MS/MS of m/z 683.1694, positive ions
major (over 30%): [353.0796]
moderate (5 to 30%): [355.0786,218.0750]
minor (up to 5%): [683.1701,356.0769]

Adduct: [2M+Na]+
Formula: C14H14N6O2S
Precursor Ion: C28H28N12NaO4S2+
Smiles: Cc1cc2c(N3CCCC3c3nc(C(N)=O)no3)ncnc2s1
Instrument: Bruker timsTOF Pro 2
Collision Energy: stepped 20/40/60 eV
Ccs: 235.9
